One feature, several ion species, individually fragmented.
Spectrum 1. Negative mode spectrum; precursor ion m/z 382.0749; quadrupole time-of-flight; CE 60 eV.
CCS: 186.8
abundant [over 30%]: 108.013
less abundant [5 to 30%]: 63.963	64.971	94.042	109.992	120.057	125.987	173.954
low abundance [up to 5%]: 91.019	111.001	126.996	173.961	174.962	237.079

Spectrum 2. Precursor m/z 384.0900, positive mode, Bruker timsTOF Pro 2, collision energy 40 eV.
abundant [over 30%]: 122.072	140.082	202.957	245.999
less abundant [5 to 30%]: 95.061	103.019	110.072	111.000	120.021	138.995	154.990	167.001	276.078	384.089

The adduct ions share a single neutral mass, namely 383.0822 from 382.0749 as [M-H]-, 383.0827 from 384.0900 as [M+H]+.
{"formula": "C15H18ClN5O3S", "fragments": "from the [M-H]- precursor, 120.057 C6H6N3-; 108.013 C2H6NO2S-; 94.042 C4H4N3-; 64.971 HO2S-; 63.963 O2S-", "name": "4-chloro-3-(dimethylsulfamoyl)-N-{5H,6H,7H,8H-[1,2,4]triazolo[1,5-a]pyridin-6-yl}benzamide", "smiles": "CN(C)S(=O)(=O)c1cc(C(=O)NC2CCc3ncnn3C2)ccc1Cl"}
